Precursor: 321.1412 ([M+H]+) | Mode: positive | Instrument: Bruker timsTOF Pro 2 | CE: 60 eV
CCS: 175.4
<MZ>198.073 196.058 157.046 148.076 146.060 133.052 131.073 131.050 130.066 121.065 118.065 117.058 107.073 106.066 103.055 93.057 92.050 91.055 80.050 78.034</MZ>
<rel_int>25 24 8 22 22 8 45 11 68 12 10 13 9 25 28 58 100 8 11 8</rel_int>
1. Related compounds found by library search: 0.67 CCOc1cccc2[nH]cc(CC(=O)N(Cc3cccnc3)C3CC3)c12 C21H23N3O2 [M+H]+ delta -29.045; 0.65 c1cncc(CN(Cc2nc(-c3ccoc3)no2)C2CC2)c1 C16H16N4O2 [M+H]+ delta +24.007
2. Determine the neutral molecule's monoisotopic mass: 320.1336
3. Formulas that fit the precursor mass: C17H18F2N2O2 (+0.9 ppm), C11H24Cl2F2N4 (-2.1 ppm), C13H24ClF3O3 (-8.4 ppm); 47 CHNOPSFCl formulas within 10 ppm
4. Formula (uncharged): C17H18F2N2O2
5. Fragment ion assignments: 198.073 C10H10F2NO+; 131.073 C9H9N+; 130.066 C9H8N+; 93.057 C6H7N+; 92.050 C6H6N+
6. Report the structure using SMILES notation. c1c(OC(F)F)cccc1C1CN(Cc2ccccn2)CCO1
7. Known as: 2-[3-(difluoromethoxy)phenyl]-4-[(pyridin-2-yl)methyl]morpholine
